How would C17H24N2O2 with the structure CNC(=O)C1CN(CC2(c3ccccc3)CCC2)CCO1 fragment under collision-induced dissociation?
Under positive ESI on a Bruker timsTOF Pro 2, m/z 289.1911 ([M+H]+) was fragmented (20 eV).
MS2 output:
{67.054, 5%} C5H7+
{86.060, 7%} C4H8NO+
{91.055, 38%} C7H7+
{145.099, 97%} C11H13+
{289.192, 100%} C17H25N2O2+
